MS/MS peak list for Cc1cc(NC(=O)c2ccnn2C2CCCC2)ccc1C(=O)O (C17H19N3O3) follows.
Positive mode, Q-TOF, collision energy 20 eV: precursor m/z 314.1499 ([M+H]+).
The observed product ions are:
strong (>30%): 134.0609 [C8H8NO+] 246.0879 [C12H12N3O3+]
medium (5-30%): 95.0248 [C4H3N2O+]
weak (<5%): 314.1500 [C17H20N3O3+]
